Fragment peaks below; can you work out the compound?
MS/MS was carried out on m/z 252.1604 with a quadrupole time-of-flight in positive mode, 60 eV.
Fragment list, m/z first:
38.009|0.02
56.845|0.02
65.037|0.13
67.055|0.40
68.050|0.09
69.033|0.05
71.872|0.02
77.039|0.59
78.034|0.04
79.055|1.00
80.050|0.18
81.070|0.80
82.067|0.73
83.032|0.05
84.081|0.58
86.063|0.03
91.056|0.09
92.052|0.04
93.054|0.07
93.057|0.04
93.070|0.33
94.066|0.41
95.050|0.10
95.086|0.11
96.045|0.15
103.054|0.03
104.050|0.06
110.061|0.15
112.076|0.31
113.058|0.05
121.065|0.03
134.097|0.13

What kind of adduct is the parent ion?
[M+H]+
MolecularFormula:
C14H21NO3
Which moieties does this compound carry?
carboxylic acid; amide; piperidine
What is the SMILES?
O=C(O)C1CCN(C(=O)CC2=CCCCC2)CC1
